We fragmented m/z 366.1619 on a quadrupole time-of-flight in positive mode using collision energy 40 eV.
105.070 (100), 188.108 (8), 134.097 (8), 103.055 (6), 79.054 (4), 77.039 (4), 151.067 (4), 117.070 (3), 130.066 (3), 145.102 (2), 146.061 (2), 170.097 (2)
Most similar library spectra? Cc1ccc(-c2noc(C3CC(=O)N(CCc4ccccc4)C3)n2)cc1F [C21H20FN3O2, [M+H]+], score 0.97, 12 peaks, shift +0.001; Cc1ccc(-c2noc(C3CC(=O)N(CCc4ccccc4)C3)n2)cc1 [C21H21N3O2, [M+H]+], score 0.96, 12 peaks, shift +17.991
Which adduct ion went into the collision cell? [M+H]+
Neutral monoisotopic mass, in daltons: 365.1540
Formulas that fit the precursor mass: C15H26Cl2FN5 (-0.8 ppm), C21H20FN3O2 (+1.8 ppm), C11H24N7O5P (-8.3 ppm), C13H27F4N3S2 (-9.9 ppm); 73 CHNOPSFCl formulas within 10 ppm
What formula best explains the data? C21H20FN3O2
Looking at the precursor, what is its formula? C21H21FN3O2+
Q: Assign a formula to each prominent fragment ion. 105.070 C8H9+, 103.055 C8H7+, 79.054 C6H7+
Structure, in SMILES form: Cc1cc(-c2noc(C3CC(=O)N(CCc4ccccc4)C3)n2)ccc1F
